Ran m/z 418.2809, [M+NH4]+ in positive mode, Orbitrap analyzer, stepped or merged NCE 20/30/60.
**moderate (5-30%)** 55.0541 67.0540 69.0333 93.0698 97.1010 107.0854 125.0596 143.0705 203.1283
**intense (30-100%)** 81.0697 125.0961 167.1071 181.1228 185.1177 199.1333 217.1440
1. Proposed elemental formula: C21H36O7
2. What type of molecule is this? Carboxylic acids and derivatives / Dicarboxylic acids and derivatives
3. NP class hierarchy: Polyketides; Polyethers; Macrotetrolides
4. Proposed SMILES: CCC(O)CC1CCC(C(C)C(=O)OC(C)CC2CCC(C(C)C(=O)O)O2)O1
5. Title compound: Bonactin
